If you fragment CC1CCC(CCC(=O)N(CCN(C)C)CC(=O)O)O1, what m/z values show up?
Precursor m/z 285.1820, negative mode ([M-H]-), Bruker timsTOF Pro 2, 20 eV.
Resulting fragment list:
139.0754 4 C8H11O2-
143.1189 7 C7H15N2O-
145.0981 100 C6H13N2O2-
170.1185 3 C9H16NO2-
241.1922 17 C13H25N2O2-
285.1820 37 C14H25N2O4-
CCS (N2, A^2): 197.1
